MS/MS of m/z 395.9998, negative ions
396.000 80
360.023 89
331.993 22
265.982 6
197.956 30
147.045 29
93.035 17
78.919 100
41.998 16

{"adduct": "[M+Cl]-", "formula": "C17H16BrNO3", "fragments": "360.023 C17H15BrNO3-; 197.956 C7H5BrNO-; 78.919 Br-", "smiles": "O=C(NCC1(O)CCOc2ccccc21)c1cccc(Br)c1", "instrument": "Orbitrap ID-X, MSn scans merged into one pseudo-MS2", "collision_energy": "stepped or merged NCE 15/20/40/60"}
